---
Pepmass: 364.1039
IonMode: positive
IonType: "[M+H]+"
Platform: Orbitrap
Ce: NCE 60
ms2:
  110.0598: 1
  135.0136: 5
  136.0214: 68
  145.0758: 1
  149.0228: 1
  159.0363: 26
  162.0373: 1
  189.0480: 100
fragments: 189.0480 C10H9N2S+; 159.0363 C6H5F2N2O+
formula: C16H15F2N5OS
smiles: Cn1ncc(C(=O)NCCc2nc(-c3ccccn3)cs2)c1C(F)F
